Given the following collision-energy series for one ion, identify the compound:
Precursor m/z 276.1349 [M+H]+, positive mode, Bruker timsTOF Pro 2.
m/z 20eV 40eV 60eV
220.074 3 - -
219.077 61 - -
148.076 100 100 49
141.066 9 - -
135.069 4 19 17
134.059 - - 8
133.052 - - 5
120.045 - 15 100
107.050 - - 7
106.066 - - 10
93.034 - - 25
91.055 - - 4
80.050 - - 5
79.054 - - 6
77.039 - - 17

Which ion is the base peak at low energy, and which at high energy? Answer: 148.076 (C9H10NO+) and 120.045 (C7H6NO+), respectively.
Q: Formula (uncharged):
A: C14H17N3O3
Q: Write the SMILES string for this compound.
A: C=CCNC(=O)NC(=O)CN1CCOc2ccccc21
